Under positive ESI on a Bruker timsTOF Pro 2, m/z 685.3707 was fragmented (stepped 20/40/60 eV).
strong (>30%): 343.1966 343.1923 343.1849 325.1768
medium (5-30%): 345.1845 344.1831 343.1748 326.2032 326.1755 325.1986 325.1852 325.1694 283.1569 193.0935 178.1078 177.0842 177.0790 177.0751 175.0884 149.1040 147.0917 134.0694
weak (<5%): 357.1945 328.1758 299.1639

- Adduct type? [2M+H]+
- What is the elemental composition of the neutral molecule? C17H22N6O2
- Precursor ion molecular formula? C34H45N12O4+
- Exercise: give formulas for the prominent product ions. 325.1768 C17H21N6O+, 177.0790 C8H9N4O+, 175.0884 C10H11N2O+, 147.0917 C9H11N2+, 134.0694 C7H8N3+
- Best-matching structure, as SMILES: CC1Cc2c(nn(C)c2C(=O)N2CCc3cnc(N)nc3C2)C(C)O1
